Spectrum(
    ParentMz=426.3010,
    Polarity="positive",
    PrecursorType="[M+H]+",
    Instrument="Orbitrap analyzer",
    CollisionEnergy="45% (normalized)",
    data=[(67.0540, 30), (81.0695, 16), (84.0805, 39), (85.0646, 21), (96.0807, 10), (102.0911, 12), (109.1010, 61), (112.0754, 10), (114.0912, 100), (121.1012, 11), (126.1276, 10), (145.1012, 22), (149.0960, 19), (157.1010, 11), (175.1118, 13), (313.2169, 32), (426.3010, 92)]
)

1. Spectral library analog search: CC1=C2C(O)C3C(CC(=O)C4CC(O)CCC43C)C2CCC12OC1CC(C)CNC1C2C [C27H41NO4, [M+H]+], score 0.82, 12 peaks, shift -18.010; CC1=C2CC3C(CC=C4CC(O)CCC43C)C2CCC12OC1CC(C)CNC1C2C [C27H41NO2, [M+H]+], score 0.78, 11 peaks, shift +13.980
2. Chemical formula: C27H39NO3
3. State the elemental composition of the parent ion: C27H40NO3+
4. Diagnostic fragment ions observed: 84.0805 = tetrahydropyridinium (piperidine type)
5. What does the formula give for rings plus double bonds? 9
6. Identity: Jervine
7. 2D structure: CC1=C2C(=O)C3C(CC=C4CC(O)CCC43C)C2CCC12OC1CC(C)CNC1C2C
8. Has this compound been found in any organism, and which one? Veratrum album, Veratrum dahuricum, Veratrum viride, among others
